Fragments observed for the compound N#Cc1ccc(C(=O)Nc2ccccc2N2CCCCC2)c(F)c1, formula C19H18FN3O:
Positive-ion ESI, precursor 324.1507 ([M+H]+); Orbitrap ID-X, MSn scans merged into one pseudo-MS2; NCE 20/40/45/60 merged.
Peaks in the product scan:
Large:
171.0916 / 173.1074 / 324.1504
Medium:
132.0681 / 148.0192 / 156.0680 / 172.0994 / 175.1230
